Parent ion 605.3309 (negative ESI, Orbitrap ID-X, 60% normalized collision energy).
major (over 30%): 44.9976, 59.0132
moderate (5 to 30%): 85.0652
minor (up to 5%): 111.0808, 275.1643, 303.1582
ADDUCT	[M+HCOO]-
FORMULA	C32H48O8
GROUPS	ester, ketone, alcohol, steroid-type tetracycle
SMILES	CC(=O)OC(C)(C)C=CC(=O)C(C)(O)C1C(O)CC2(C)C3CC=C4C(CC(O)C(O)C4(C)C)C3(C)C(=O)CC12C
NAME	CUCURBITACIN Q1
MAIN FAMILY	Elaeocarpaceae
